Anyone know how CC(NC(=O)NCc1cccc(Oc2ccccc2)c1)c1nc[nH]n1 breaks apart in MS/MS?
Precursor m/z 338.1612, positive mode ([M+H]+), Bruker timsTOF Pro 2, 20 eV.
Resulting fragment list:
abundant [> 30 %]: 96.056 [C4H6N3+], 113.083 [C4H9N4+]
less abundant [5–30 %]: 183.081 [C13H11O+]
